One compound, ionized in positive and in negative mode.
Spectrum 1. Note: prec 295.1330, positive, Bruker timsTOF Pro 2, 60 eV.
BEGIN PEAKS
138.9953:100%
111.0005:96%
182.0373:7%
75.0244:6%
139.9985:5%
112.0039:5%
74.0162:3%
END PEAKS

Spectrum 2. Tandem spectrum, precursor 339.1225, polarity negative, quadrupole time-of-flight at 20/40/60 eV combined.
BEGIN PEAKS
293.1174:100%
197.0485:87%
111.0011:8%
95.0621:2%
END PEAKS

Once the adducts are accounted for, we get 294.1257 from 295.1330 as [M+H]+; 294.1243 from 339.1225 as [M+HCOO]-.
FORMULA: C14H19ClN4O
FRAGMENTS: from the [M+HCOO]- precursor, 293.1174 C14H18ClN4O-, 111.0011 C6H4Cl-
SMILES: NC(=NCCNC(=O)c1ccc(Cl)cc1)NCC1CC1
